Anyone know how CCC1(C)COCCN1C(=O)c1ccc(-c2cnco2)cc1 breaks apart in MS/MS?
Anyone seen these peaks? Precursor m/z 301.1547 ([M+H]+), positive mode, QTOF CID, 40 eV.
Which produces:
89.0391 13 C7H5+
116.0505 8 C8H6N+
117.0341 3 C8H5O+
144.0453 14 C9H6NO+
171.0563 3 C10H7N2O+
172.0401 100 C10H6NO2+
215.0824 11 C12H11N2O2+
Collision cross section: 172.5
